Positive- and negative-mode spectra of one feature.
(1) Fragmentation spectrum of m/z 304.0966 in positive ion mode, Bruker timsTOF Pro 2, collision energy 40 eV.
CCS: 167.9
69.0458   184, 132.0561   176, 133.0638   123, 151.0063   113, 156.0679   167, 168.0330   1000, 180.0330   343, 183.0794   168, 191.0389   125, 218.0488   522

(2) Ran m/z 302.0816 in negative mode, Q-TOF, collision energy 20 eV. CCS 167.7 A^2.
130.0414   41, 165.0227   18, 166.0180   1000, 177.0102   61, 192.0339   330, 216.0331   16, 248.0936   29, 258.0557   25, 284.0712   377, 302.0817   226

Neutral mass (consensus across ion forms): 303.0893 from 304.0966 as [M+H]+; 303.0889 from 302.0816 as [M-H]-
Provide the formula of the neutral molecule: C14H14ClN5O. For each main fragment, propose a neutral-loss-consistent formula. from the [M+H]+ precursor, 218.0488 C11H9ClN3+, 180.0330 C8H7ClN3+, 168.0330 C7H7ClN3+, 132.0561 C7H6N3+, 69.0458 C3H5N2+. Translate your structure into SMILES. Cc1nc(NC2CC(O)C2n2cccn2)c(Cl)cc1C#N.
